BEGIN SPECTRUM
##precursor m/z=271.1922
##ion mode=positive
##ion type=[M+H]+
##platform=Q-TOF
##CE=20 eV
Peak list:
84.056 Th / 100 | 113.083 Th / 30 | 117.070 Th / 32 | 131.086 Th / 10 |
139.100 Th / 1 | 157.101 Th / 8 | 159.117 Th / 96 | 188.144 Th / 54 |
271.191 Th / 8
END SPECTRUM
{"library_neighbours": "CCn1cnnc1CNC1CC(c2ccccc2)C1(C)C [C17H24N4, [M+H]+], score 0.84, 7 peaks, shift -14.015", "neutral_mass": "270.1844", "formula": "C16H22N4", "fragments": "188.144 C13H18N+, 159.117 C12H15+, 117.070 C9H9+, 113.083 C4H9N4+, 84.056 C3H6N3+", "groups": "secondary amine, benzene ring", "smiles": "c1nnc(CNC2CC(c3ccccc3)C2(C)C)n1C"}
